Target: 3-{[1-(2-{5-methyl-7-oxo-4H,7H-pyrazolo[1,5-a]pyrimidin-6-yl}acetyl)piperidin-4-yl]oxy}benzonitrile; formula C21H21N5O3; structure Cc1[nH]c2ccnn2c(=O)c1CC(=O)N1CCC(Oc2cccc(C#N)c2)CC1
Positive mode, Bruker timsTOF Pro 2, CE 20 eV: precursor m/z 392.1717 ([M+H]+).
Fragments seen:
strong (>30%): 190.0615 203.1182
medium (5-30%): 162.0664 392.1721
CCS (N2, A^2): 188.2
